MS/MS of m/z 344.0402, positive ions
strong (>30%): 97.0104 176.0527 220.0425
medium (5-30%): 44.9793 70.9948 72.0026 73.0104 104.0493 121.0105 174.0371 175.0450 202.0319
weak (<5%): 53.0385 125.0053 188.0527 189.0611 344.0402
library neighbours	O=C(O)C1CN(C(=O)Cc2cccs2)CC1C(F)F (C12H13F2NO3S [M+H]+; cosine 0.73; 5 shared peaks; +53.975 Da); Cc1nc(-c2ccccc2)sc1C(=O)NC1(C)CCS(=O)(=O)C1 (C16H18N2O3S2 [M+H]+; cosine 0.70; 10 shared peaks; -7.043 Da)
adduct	[M+H]+
candidate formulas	C14H11F2NO5S (+0.9 ppm), C17H8ClF2N3O (+1.5 ppm), C17H13NO3S2 (-2.2 ppm); 57 CHNOPSFCl formulas within 5 ppm
formula	C17H13NO3S2
fragments	220.0425 C11H10NO2S+, 176.0527 C10H10NS+, 97.0104 C5H5S+
smiles	Cc1nc(-c2ccccc2)sc1C(=O)OCC(=O)c1cccs1
instrument	Orbitrap ID-X
collision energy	60% (normalized)
